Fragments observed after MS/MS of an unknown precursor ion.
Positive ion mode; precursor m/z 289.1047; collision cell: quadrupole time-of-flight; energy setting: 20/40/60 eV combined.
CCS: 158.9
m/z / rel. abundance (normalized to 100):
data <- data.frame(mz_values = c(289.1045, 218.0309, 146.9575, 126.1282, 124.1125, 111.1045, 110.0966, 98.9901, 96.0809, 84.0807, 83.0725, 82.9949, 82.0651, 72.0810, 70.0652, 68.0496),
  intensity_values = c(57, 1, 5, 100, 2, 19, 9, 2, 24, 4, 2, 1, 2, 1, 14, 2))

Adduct [M+H]+ -> M = 289.1047 - 1.0073 = 288.0974 Da
Formula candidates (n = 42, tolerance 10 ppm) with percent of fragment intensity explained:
C12H20N2O2S2 +2.8 ppm, 99%
C9H16ClF3N4O +3.3 ppm, 95%
C8H16F3N4O2P +3.9 ppm, 95%
C11H16N2O7 +5.8 ppm, 94%
m/z 146.9575 is explained by C12H20N2O2S2 as C4H3O2S2+; no subformula of C9H16ClF3N4O matches it.
Fragment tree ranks C12H20N2O2S2 first (+2.8 ppm, RDBE 4).
Annotated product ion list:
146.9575 C4H3O2S2+, loss of C8H18N2
126.1282 C8H16N+, loss of C4H5NO2S2
111.1045 C7H13N+, loss of C5H8NO2S2
110.0966 C7H12N+, loss of C5H9NO2S2
96.0809 C6H10N+, loss of C6H11NO2S2
84.0807 C5H10N+, loss of C7H11NO2S2
70.0652 C4H8N+, loss of C8H13NO2S2; pyrrolinium (proline/pyrrolidine immonium)
Fragmentation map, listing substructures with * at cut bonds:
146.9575 *S(=O)(=O)c1cccs1
126.1282 *C(C)(C)CN1CCCC1
84.0807 *CN1CCCC1
70.0652 *N1CCCC1
Best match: CC(C)(CN1CCCC1)NS(=O)(=O)c1cccs1 [C12H20N2O2S2]
